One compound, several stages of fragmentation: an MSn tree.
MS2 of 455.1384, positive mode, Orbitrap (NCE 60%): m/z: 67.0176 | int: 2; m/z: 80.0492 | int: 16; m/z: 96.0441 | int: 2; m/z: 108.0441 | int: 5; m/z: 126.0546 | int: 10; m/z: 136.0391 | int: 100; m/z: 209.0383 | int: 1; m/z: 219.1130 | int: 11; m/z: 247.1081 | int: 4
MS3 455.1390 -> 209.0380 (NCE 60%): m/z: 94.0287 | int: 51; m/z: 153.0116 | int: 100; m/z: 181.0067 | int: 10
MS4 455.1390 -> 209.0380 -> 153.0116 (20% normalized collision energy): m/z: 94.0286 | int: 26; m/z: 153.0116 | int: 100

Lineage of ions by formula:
C22H23N4O5S+ -(C13H14N2O3)-> C9H9N2O2S+ -(C3H4O)-> C6H5N2OS+
So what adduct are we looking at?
[M+H]+
Composition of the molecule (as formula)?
C22H22N4O5S
Identify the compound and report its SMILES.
Cn1ccc(C(=O)N2CCCCC2C(=O)Nc2nc3cc4c(cc3s2)OCCO4)cc1=O
